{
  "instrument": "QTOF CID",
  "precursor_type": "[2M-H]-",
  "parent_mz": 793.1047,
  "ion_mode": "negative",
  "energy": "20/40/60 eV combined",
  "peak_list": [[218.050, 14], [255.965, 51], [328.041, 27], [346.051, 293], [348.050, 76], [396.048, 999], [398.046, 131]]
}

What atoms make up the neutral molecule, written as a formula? C15H18ClF2NO5S. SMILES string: O=C(O)CCC1CCN(S(=O)(=O)c2ccc(OC(F)F)c(Cl)c2)CC1. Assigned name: 3-{1-[3-chloro-4-(difluoromethoxy)benzenesulfonyl]piperidin-4-yl}propanoic acid.
